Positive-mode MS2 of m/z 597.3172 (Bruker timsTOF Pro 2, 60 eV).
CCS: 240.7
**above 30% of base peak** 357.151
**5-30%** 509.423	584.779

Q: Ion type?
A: [2M+Na]+
Q: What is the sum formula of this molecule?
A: C16H21N3O2
Q: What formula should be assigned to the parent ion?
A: C32H42N6NaO4+
